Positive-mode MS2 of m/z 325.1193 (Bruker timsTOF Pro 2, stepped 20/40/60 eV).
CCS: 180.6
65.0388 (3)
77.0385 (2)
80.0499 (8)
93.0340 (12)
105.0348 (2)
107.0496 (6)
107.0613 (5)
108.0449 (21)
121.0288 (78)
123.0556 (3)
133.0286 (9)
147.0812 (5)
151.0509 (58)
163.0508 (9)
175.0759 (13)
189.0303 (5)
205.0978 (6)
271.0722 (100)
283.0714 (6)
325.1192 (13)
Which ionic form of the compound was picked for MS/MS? [M+H]+
Monoisotopic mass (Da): 324.1110
Elemental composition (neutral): C18H16N2O4
Which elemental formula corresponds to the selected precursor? C18H17N2O4+
Which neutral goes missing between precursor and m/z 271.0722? C4H6
Functional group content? amide, benzene ring
Translate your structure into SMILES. O=C(Nc1ccc2oc(=O)[nH]c2c1)c1ccccc1OC1CCC1
Which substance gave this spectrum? 2-cyclobutoxy-N-(2-oxo-2,3-dihydro-1,3-benzoxazol-5-yl)benzamide
